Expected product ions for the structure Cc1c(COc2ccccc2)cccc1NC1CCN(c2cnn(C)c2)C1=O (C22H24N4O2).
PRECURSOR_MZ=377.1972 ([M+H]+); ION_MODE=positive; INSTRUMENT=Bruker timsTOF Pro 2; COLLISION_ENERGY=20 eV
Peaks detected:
120.0825[6] "C8H10N+"
146.0979[8] "C10H12N+"
176.0813[4]
255.1601[5] "C15H19N4+"
265.1443[10] "C16H17N4+"
283.1559[100] "C16H19N4O+"
Collision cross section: 219.7
